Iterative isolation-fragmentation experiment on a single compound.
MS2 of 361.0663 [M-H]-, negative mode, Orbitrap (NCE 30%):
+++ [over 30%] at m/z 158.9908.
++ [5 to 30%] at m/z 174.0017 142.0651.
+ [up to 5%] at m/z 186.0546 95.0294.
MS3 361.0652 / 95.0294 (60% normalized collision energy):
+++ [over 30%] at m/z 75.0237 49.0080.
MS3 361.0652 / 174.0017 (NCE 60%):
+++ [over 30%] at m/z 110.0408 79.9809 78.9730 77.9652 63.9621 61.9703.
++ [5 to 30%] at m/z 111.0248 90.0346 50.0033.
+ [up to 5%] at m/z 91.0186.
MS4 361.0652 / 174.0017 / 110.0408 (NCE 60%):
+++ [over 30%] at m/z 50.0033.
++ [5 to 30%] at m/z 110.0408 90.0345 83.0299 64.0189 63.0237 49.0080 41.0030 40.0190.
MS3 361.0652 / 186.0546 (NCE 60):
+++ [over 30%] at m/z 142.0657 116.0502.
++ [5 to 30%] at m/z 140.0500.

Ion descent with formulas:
C17H14FN2O4S-, minus C11H10N2O4S gives C6H4F-
C17H14FN2O4S-, minus C6H6FNO2S gives C11H8NO2-
Formula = C17H15FN2O4S
Smiles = O=C(O)C(Cc1c[nH]c2ccccc12)NS(=O)(=O)c1ccc(F)cc1
Name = L-Tryptophan, N-((4-fluorophenyl)sulfonyl)-
